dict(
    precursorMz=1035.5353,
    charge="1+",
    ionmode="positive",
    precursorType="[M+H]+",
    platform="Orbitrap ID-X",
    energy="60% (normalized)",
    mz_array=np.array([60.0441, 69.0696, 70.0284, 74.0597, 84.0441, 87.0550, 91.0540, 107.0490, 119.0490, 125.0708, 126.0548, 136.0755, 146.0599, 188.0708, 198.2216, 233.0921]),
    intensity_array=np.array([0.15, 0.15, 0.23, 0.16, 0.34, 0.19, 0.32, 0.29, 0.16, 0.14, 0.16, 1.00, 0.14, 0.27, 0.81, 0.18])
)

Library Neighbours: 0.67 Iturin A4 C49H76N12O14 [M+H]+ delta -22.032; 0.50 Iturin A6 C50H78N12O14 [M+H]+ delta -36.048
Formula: C47H74N10O16
Fragments: 136.0755 C8H10NO+; 107.0490 C7H7O+; 91.0540 C7H7+; 69.0696 C5H9+; 60.0441 C2H6NO+
Class: Organic acids and derivatives > Peptidomimetics > Hybrid peptides
Np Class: Amino acids and Peptides; Oligopeptides; Cyclic peptides
Name: Bacillomycin Lc 2
Smiles: CC(C)CCCCCCCCCC1CC(=O)NC(CC(N)=O)C(=O)NC(Cc2ccc(O)cc2)C(=O)NC(CC(N)=O)C(=O)NC(CO)C(=O)NC(CCC(=O)O)C(=O)NC(CO)C(=O)NC(C(C)O)C(=O)N1
